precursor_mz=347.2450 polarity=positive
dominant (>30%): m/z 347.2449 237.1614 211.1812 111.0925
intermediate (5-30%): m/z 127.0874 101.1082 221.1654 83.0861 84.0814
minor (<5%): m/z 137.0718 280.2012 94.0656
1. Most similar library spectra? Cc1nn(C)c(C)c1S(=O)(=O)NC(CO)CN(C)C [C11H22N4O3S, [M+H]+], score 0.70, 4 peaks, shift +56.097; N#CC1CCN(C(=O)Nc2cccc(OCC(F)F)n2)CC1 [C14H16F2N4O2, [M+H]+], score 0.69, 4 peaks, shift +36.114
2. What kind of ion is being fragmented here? [M+H]+
3. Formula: C19H30N4O2
4. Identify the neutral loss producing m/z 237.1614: C6H10N2
5. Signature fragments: 84.0814 = tetrahydropyridinium (piperidine type)
6. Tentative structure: O=C(NCCn1cccc1)NC1CCN(C(=O)C2CCCCC2)CC1
7. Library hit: 1-(1-cyclohexanecarbonylpiperidin-4-yl)-3-[2-(1H-pyrrol-1-yl)ethyl]urea
8. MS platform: Bruker timsTOF Pro 2
9. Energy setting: 20 eV
10. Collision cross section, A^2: 184.9
